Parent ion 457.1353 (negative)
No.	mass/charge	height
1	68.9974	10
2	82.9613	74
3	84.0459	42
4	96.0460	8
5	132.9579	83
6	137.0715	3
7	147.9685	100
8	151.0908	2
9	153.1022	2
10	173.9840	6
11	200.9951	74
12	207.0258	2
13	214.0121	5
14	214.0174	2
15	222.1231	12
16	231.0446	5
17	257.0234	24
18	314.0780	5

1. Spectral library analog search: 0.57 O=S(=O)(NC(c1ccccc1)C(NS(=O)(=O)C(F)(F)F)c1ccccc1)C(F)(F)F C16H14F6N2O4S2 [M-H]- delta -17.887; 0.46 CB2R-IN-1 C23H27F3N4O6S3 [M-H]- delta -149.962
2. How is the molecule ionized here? [M+HCOO]-
3. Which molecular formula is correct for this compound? C15H23F3N4O4S
4. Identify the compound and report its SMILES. C1CN(S(=O)(=O)C(F)(F)F)CCC1NC(=O)N1CCC(N2CCCC2=O)C1
5. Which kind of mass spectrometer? Bruker timsTOF Pro 2
6. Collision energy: 60 eV
7. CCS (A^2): 199.0
